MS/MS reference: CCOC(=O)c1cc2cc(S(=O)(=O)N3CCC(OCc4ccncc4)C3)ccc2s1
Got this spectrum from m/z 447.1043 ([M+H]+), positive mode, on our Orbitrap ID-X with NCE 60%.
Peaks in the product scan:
65.039 (26) = C5H5+
92.050 (76) = C6H6N+
93.058 (93) = C6H7N+
108.045 (100) = C6H6NO+
109.053 (63) = C6H7NO+
110.060 (41) = C6H8NO+
149.006 (51) = C8H5OS+
151.022 (37) = C8H7OS+
161.006 (53) = C9H5OS+
177.002 (51) = C9H5O2S+
223.045 (26)
233.040 (73)
